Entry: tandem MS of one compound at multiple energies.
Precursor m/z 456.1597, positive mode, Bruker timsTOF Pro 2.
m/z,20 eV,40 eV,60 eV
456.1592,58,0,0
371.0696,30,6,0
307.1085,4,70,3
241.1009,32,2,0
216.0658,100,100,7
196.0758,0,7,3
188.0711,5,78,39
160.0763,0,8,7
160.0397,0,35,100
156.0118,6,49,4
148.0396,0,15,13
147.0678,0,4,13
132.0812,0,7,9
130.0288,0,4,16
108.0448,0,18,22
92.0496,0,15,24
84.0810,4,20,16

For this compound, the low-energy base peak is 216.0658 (C12H10NO3+) and the high-energy base peak is 160.0397 (C9H6NO2+).
adduct	[M+H]+
fragments	371.0696 C18H15N2O5S+, 307.1085 C18H15N2O3+, 216.0658 C12H10NO3+, 188.0711 C11H10NO2+, 160.0397 C9H6NO2+, 156.0118 C6H6NO2S+, 148.0396 C8H6NO2+, 147.0678 C9H9NO+
formula	C23H25N3O5S
smiles	c1(NC(=O)CCCN2C(=O)c3ccccc3C2=O)ccc(S(=O)(=O)N2CCCCC2)cc1
name	4-(1,3-dioxo-2,3-dihydro-1H-isoindol-2-yl)-N-[4-(piperidine-1-sulfonyl)phenyl]butanamide
